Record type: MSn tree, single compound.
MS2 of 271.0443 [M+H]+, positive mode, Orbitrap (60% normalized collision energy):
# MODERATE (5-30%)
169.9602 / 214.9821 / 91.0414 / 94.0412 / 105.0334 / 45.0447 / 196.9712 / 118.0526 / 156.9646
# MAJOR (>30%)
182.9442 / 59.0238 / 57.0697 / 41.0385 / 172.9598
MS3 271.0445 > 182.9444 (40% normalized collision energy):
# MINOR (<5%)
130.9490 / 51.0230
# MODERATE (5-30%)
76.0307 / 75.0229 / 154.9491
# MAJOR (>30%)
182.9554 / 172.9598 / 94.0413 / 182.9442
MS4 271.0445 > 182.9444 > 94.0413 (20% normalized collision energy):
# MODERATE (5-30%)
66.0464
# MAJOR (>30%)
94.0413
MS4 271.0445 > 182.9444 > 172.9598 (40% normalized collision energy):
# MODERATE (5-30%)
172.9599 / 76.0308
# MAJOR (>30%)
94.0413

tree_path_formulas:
C11H16BrN2O+ -(C4H12N2)-> C7H4BrO+
Chemical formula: C11H15BrN2O. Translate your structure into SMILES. CCCCNNC(=O)c1ccc(Br)cc1.
